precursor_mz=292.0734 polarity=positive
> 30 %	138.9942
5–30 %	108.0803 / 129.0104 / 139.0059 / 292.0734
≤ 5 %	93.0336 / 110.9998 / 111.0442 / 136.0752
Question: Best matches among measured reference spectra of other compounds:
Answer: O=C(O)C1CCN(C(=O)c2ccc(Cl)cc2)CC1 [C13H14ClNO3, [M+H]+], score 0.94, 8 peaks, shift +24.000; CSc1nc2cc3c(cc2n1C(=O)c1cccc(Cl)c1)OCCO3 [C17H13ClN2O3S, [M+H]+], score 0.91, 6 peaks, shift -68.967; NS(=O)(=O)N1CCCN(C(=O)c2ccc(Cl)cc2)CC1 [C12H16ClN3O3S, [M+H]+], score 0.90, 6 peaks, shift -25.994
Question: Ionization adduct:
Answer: [M+H]+
Question: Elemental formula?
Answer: C15H14ClNO3
Question: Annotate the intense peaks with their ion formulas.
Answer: 138.9942 C7H4ClO+, 136.0752 C8H10NO+, 108.0803 C7H10N+
Question: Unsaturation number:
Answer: 9
Question: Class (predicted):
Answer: Organic oxygen compounds > Organooxygen compounds > Carbonyl compounds
Question: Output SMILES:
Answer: Cc1cc(CC(=O)O)n(C)c1C(=O)c1ccc(Cl)cc1
Question: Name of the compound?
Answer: zomepirac
Question: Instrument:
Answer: Orbitrap ID-X
Question: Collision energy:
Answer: stepped or merged NCE 15/20/30/60
